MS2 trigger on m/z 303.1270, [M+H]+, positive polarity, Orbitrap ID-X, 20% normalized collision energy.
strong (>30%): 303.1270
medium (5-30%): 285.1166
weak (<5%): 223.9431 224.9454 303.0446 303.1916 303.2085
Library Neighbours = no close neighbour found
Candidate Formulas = C15H18N4OS (-1.4 ppm), C14H22O5S (+3.1 ppm), C17H19ClN2O (+3.7 ppm); 18 CHNOPSFCl formulas within 5 ppm
Formula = C15H18N4OS
Groups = amide, piperidine, thiophene, pyrimidine
Smiles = O=C(NCc1nccc(N2CCCCC2)n1)c1cccs1
